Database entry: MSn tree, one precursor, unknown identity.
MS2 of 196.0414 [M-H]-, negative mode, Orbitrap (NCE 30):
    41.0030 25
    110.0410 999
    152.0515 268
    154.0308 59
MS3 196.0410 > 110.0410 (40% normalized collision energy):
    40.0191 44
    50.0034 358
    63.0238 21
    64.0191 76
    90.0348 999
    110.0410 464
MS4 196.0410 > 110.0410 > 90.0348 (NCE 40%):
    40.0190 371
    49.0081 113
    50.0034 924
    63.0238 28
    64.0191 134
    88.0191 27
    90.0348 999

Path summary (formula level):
C9H7FNO3- -(C3H2O3)-> C6H5FN- -(FH)-> C6H4N-
1. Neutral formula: C9H8FNO3
2. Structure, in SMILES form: O=C(O)c1ccc(F)cc1NC(C)=O
3. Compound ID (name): 2-Acetamido-4-fluorobenzoic acid
